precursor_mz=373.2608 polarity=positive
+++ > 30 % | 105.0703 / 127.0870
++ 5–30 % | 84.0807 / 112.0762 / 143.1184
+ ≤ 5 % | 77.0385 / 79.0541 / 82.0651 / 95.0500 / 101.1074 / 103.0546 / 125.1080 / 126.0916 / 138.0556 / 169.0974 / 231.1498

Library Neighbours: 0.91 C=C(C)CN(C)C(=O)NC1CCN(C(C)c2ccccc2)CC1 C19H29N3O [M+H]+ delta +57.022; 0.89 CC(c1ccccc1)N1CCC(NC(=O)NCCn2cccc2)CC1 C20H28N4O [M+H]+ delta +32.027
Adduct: [M+H]+
Formula: C21H32N4O2
Fragments: 143.1184 C7H15N2O+; 127.0870 C6H11N2O+; 105.0703 C8H9+
Diagnostic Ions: 84.0807 = tetrahydropyridinium (piperidine type); 77.0385 = phenyl
Smiles: CNC(=O)C1CCCC1NC(=O)NC1CCN(C(C)c2ccccc2)CC1
Instrument: Bruker timsTOF Pro 2
Collision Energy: 40 eV
Ccs: 195.0
